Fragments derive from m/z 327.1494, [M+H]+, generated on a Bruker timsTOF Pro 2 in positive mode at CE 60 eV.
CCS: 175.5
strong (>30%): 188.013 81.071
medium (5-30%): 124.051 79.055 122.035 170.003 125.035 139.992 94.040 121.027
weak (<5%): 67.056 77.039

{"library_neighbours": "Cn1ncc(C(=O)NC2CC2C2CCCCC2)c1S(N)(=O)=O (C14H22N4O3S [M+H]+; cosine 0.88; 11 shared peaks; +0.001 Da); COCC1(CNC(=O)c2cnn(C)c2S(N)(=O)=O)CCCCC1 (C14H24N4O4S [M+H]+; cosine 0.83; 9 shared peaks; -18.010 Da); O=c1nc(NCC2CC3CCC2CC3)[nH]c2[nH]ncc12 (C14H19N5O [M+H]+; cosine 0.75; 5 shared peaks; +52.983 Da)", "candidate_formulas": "C14H22N4O3S (+2.6 ppm), C11H20F2N4O5 (+6.0 ppm), C14H19FN4O4 (+9.5 ppm); 43 CHNOPSFCl formulas within 10 ppm", "formula": "C14H22N4O3S", "fragments": "170.003 C5H4N3O2S+, 124.051 C5H6N3O+, 122.035 C5H4N3O+, 81.071 C6H9+, 79.055 C6H7+", "smiles": "Cn1ncc(C(=O)NCCC2=CCCCCC2)c1S(N)(=O)=O"}
